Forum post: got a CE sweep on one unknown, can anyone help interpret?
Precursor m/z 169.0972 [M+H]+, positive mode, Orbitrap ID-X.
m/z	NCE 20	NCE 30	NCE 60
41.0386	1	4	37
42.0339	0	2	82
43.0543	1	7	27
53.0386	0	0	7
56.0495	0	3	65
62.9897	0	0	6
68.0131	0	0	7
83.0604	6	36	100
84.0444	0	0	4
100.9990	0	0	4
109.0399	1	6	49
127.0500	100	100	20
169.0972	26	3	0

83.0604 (C4H7N2+) becomes the base peak at high energy, while 127.0500 (C5H7N2O2+) holds that role at low energy.
{"fragments": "127.0500 C5H7N2O2+; 109.0399 C5H5N2O+; 83.0604 C4H7N2+; 43.0543 C3H7+; 41.0386 C3H5+", "formula": "C8H12N2O2", "smiles": "n1cc(C(=O)O)c(C)n1C(C)C"}
